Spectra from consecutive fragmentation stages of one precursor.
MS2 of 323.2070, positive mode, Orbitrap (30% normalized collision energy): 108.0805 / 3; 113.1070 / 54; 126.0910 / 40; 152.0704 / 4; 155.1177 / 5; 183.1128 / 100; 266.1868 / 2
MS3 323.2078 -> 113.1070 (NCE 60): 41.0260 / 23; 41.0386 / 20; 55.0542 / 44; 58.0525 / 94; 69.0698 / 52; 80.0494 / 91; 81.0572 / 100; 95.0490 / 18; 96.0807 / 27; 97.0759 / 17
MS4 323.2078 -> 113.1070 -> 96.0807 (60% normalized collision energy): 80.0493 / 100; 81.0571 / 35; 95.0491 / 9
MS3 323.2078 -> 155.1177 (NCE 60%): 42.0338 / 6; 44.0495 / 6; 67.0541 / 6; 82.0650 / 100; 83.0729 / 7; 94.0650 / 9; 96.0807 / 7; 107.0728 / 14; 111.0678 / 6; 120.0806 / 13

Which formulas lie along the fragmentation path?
C16H27N4O3+ -(C10H14N2O3)-> C6H13N2+ -(H3N)-> C6H10N+
C16H27N4O3+ -(C8H12N2O2)-> C8H15N2O+
{"adduct": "[M+H]+", "formula": "C16H26N4O3", "smiles": "CC(C)CCc1noc(CNC2C(=O)NCC23CCOCC3)n1"}
